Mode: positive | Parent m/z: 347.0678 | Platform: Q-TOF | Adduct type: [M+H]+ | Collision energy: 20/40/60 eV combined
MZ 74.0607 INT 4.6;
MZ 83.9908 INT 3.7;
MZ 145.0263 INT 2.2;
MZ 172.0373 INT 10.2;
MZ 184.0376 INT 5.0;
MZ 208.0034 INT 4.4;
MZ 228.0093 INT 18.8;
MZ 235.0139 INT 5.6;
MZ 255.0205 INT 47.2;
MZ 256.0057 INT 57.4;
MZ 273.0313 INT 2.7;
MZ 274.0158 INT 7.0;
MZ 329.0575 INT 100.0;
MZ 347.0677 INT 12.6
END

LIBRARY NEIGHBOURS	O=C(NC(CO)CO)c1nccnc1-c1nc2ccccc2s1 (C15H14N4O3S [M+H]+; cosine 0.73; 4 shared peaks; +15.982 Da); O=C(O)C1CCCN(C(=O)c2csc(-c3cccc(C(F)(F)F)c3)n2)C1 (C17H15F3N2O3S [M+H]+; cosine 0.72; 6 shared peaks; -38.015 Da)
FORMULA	C14H13F3N2O3S
FRAGMENTS	329.0575 C14H12F3N2O2S+; 83.9908 C3H2NS+; 74.0607 C3H8NO+
GROUPS	amide; alcohol; benzene ring; thiazole; trifluoromethyl
SMILES	O=C(NC(CO)CO)c1csc(-c2cccc(C(F)(F)F)c2)n1
NAME	N-(1,3-dihydroxypropan-2-yl)-2-[3-(trifluoromethyl)phenyl]-1,3-thiazole-4-carboxamide
